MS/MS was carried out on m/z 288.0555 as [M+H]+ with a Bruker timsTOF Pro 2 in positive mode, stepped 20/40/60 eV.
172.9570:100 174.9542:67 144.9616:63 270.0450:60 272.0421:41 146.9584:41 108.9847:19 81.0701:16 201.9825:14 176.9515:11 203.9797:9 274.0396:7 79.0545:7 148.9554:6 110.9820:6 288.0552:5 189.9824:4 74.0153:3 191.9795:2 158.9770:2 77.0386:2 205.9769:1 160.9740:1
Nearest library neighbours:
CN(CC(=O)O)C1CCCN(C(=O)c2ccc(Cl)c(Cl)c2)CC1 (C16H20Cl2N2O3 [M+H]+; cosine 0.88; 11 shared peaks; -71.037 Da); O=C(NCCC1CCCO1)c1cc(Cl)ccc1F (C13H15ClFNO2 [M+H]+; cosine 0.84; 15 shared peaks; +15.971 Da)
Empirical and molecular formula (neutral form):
C13H15Cl2NO2
Annotated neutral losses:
H2O (water) to 270.0450
Which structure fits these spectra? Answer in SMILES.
CC1(O)CCN(C(=O)c2cc(Cl)cc(Cl)c2)CC1
Exam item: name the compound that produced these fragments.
1-(3,5-dichlorobenzoyl)-4-methylpiperidin-4-ol
